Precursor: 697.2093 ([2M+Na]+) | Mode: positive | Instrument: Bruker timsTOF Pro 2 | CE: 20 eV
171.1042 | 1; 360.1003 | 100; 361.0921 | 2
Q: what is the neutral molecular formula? C15H19N3O4S. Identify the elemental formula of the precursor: C30H38N6NaO8S2+.
